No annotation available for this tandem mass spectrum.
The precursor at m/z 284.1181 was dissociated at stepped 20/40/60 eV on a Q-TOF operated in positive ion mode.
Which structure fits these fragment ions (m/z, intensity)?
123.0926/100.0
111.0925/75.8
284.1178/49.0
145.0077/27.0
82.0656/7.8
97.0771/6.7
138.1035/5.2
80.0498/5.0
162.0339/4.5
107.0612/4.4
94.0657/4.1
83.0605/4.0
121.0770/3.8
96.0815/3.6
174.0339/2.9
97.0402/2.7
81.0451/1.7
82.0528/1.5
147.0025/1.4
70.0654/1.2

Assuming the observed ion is [M+H]+, M is 284.1181 - 1.0073 = 283.1108 Da.
Of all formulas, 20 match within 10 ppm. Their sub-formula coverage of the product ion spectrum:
C11H14F5N3 +0.1 ppm, 98%
C11H17N5O2S +1.9 ppm, 100%
C16H14FN3O -4.5 ppm, 98%
C12H18N3O3P +7.9 ppm, 98%
Equal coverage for C11H17N5O2S and C11H14F5N3 in the MS/MS; the formula we report is C11H17N5O2S (+1.9 ppm, RDBE 6).
Can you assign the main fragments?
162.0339 C4H8N3O2S+, loss of C7H10N2
145.0077 C4H5N2O2S+, loss of C7H13N3
138.1035 C7H12N3+, loss of C4H6N2O2S
123.0926 C7H11N2+, loss of C4H7N3O2S
111.0925 C6H11N2+, loss of C5H7N3O2S
97.0771 C5H9N2+, loss of C6H9N3O2S
80.0498 C5H6N+, loss of C6H12N4O2S
Formula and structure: C11H17N5O2S; Cc1nn(C)c(C)c1CNS(=O)(=O)c1cnn(C)c1
